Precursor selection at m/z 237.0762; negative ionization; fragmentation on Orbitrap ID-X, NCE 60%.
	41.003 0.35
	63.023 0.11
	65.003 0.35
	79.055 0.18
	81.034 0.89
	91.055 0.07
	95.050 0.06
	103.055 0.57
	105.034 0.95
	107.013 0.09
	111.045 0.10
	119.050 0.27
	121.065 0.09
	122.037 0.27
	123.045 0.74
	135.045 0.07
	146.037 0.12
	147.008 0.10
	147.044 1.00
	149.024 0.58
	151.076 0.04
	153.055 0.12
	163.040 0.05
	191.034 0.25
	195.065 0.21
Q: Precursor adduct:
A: [M-H]-
Q: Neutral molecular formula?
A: C12H14O5
Q: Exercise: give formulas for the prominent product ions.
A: 149.024 C8H5O3-, 147.044 C9H7O2-, 123.045 C7H7O2-, 119.050 C8H7O-, 105.034 C7H5O-, 103.055 C8H7-, 81.034 C5H5O-, 41.003 C2HO-
Q: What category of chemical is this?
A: Organooxygen compounds
Q: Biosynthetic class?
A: Polyketides / Aromatic polyketides / Aromatic polyketides with side chains
Q: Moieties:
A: ester; ketone; phenol; benzene ring
Q: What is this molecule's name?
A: Curvulin
Q: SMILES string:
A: CCOC(=O)Cc1cc(O)cc(O)c1C(C)=O
Q: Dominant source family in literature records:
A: Pleosporaceae
